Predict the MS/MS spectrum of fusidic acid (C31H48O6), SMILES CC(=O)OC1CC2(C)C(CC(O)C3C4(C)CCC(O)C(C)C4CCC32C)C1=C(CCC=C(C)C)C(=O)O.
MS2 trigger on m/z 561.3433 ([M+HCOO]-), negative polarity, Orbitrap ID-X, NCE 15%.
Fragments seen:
abundant, > 30 %: [515.336 [C31H47O6-]]
less abundant, 5–30 %: [455.315 [C29H43O4-]]
low abundance, ≤ 5 %: [59.013 [C2H3O2-] 471.347 [C30H47O4-]]
